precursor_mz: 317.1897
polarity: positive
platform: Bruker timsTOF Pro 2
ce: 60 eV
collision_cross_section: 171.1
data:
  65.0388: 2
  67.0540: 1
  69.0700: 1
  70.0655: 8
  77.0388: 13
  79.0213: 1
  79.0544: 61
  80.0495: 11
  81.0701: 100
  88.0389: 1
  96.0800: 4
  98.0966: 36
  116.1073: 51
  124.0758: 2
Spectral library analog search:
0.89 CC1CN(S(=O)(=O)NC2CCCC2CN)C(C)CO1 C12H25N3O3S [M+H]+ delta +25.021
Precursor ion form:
[M+H]+
Predicted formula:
C15H28N2O3S
Loss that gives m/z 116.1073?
C9H15NO2S
Report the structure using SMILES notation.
N1(C(=O)NC2CCCCC2S(=O)CC)CCCC(CO)C1
